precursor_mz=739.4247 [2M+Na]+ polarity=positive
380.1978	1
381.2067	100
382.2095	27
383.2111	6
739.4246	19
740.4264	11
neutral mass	358.2169
formula	C20H27FN4O
instrument	Bruker timsTOF Pro 2
collision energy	20 eV
ccs	290.5
